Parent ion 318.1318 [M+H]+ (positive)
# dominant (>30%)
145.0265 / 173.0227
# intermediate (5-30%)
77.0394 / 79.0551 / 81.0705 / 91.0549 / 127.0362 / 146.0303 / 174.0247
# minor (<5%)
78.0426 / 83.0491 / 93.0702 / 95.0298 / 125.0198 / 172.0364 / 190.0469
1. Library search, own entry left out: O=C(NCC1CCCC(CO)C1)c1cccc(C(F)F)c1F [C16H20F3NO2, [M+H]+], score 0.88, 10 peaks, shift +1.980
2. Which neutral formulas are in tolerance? C15H18F3NO3 (+2.0 ppm), C11H17F2N7S (+3.5 ppm), C15H24ClNO2S (+9.1 ppm); 48 CHNOPSFCl formulas within 10 ppm
3. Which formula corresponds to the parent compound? C15H18F3NO3
4. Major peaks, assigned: 145.0265 C7H4F3+, 93.0702 C7H9+, 81.0705 C6H9+
5. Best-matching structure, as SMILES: C(F)(F)c1cc(C(=O)NC2(CCO)CCOCC2)ccc1F
6. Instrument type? Bruker timsTOF Pro 2
7. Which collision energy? 60 eV
8. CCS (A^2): 168.2
